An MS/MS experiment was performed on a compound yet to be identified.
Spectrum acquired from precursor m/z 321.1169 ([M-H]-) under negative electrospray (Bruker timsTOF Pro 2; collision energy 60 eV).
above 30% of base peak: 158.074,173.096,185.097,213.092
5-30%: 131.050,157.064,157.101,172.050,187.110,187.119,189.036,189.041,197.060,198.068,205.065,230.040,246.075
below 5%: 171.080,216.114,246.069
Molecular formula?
C17H22O4S
What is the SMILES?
Cc1cc2oc(=O)cc(CSCC(O)CO)c2cc1C(C)C
